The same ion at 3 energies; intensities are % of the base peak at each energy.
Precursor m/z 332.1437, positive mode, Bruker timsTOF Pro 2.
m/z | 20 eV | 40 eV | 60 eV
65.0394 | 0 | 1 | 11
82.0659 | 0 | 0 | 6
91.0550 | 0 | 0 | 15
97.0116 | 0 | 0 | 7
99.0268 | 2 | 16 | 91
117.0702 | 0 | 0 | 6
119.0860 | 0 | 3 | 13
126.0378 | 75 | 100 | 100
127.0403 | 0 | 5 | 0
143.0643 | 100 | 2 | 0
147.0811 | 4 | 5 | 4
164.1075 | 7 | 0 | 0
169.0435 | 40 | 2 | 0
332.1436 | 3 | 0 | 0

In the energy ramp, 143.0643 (C6H11N2S+) starts as the base peak and 126.0378 (C6H8NS+) ends as it.
Adduct	[M+H]+
Formula	C17H21N3O2S
Smiles	CCc1cnc(CNC(=O)NC2COc3c(C)cccc3C2)s1
